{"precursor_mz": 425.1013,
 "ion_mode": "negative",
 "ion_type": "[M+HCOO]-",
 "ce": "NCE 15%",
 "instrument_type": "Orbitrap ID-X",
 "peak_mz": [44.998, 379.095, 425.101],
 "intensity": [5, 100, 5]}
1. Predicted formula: C19H21ClO6
2. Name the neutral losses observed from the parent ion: CH2O2 (formic acid from the adduct) to 379.095
3. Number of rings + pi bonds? 9
4. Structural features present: phenol, alcohol, benzene ring, aryl chloride
5. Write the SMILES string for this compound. OC1C(O)C(CO)OC(c2ccc(Cl)c(Cc3ccc(O)cc3)c2)C1O
